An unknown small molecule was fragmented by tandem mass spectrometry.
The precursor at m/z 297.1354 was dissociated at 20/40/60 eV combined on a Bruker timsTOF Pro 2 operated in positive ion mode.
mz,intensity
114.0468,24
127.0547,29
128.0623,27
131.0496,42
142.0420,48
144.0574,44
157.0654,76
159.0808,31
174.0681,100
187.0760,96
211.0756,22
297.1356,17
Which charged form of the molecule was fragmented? [M+H]+
Monoisotopic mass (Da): 296.1273
Elemental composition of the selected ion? C16H17N4O2+
List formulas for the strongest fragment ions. 187.0760 C12H11O2+, 157.0654 C11H9O+, 131.0496 C9H7O+
Can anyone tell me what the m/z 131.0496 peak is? C9H7O+
What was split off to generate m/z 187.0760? C4H6N4
Empirical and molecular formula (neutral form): C16H16N4O2
Count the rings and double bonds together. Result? 11
Moieties: methoxy; benzene ring
What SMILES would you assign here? c1(OC)ccc2ccc(OCc3nnnn3C3CC3)cc2c1
